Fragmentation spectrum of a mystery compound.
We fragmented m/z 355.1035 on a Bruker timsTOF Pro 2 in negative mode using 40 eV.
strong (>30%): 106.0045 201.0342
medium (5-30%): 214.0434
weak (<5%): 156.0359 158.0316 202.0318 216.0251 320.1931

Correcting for [M-H]-, the parent compound comes out at 355.1035 + 1.0073 = 356.1108 Da.
Formula: C18H17FN4OS, +0.2 ppm, RDBE 12 (one of 101 candidates at 10 ppm).
With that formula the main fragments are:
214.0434 C11H8N3S-, loss of C7H8FNO
106.0045 C4N3O-, loss of C14H16FNS
Substructure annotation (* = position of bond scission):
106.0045 *Nc1oc(*)nc1C#N
On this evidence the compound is 5-{[2-(dimethylamino)-2-(thiophen-2-yl)ethyl]amino}-2-(2-fluorophenyl)-1,3-oxazole-4-carbonitrile (C18H17FN4OS), SMILES CN(C)C(CNc1oc(-c2ccccc2F)nc1C#N)c1cccs1.
